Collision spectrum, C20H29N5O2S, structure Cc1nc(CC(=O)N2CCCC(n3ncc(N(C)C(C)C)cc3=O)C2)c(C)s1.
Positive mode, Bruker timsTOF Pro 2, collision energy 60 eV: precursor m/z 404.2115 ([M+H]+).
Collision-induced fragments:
84.082   100 / 168.114   88 / 126.038   82
85.011   47 / 126.067   45 / 154.033   31
CCS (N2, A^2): 199.4
